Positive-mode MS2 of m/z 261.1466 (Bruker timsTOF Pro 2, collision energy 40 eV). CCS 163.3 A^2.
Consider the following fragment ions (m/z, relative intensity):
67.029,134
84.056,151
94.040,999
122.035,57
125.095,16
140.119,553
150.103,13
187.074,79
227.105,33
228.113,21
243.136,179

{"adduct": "[M+H]+", "neutral_mass": "260.1386", "precursor_ion": "C12H17N6O+", "fragments": "243.136 C12H15N6+; 227.105 C11H11N6+; 187.074 C8H7N6+; 140.119 C7H14N3+; 122.035 C5H4N3O+; 94.040 C4H4N3+; 84.056 C3H6N3+; 67.029 C3H3N2+", "neutral_losses": "H2O (water) to 243.136", "formula": "C12H16N6O", "rdbe": "8", "groups": "amide; aniline nitrogen; pyrazole", "smiles": "c1cnc(C(=O)Nc2cc(C(C)(C)C)n[nH]2)c(N)n1"}
